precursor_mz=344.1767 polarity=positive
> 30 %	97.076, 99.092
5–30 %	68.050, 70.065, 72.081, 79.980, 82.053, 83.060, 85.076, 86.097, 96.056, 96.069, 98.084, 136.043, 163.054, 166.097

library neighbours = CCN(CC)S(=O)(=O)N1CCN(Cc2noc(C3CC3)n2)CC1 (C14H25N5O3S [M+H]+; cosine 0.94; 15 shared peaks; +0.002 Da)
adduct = [M+NH4]+
formula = C16H20F2N2O3
fragments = 99.092 C5H11N2+, 97.076 C5H9N2+, 86.097 C5H12N+
smiles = C(CN(CC(=O)O)C(=O)C1CC1c1cc(F)ccc1F)N(C)C
instrument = Bruker timsTOF Pro 2
collision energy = 60 eV
ccs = 181.0
